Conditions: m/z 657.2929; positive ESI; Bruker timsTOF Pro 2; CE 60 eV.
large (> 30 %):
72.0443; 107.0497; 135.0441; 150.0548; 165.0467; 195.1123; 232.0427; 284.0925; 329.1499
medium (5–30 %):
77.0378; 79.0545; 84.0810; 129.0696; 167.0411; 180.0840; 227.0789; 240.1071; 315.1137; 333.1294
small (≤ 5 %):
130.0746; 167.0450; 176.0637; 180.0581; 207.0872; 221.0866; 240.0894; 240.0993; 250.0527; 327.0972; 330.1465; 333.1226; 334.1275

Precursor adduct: [2M+H]+
Identify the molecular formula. C18H20N2O4
For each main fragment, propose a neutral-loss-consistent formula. 195.1123 C10H15N2O2+, 150.0548 C8H8NO2+, 135.0441 C8H7O2+
Structurally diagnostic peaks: 135.0441 = methylenedioxybenzyl or methoxybenzoyl; 77.0378 = phenyl
SMILES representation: COc1cc(C(=O)N(C)C)ccc1NC(=O)C1CC1c1ccco1
